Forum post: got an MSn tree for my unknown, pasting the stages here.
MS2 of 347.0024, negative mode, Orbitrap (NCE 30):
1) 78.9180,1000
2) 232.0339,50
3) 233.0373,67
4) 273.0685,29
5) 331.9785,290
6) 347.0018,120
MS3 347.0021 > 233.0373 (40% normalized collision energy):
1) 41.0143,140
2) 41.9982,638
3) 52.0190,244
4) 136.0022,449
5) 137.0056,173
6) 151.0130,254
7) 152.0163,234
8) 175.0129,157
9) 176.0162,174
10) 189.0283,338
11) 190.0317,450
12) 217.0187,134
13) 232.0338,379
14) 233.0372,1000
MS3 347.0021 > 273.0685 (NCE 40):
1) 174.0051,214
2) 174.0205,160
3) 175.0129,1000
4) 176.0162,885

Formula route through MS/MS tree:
C15H12BrN2O3- -(CH7BrO)-> C14H5N2O2-
Which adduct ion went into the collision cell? [M-H]-. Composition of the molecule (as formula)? C15H13BrN2O3. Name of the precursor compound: 2-[(3-bromo-4-hydroxy-5-methoxybenzylidene)amino]-4,5-dimethyl-3-furonitrile. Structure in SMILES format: COc1cc(C=Nc2oc(C)c(C)c2C#N)cc(Br)c1O.
